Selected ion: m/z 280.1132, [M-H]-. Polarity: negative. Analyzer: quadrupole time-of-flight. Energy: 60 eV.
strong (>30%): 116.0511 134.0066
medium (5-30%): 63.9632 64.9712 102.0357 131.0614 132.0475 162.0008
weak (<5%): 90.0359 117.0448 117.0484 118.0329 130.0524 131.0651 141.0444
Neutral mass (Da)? 281.1198. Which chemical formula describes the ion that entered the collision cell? C13H18N3O2S-. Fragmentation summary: 134.0066 C7H4NS-, 116.0511 C8H6N-, 64.9712 HO2S-. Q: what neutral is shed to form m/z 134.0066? C6H14N2O2. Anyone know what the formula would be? C13H19N3O2S. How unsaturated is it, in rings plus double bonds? 6. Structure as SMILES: CCCC(N)CNS(=O)(=O)c1cc(C#N)ccc1C. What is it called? N-(2-aminopentyl)-5-cyano-2-methylbenzene-1-sulfonamide.
